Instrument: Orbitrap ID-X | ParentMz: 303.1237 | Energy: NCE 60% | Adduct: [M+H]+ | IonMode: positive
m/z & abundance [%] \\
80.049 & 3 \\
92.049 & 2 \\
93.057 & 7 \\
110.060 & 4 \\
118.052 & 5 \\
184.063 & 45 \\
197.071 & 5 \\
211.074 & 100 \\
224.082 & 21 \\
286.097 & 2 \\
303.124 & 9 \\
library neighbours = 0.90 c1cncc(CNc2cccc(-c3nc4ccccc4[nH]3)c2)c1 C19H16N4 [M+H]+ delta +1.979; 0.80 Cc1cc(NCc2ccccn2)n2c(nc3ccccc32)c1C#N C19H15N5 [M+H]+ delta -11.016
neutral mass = 302.1168
formula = C18H14N4O
groups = aniline nitrogen, benzene ring, pyridine
smiles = c1ccc(CNc2ccc(-c3nc4ncccc4o3)cc2)nc1
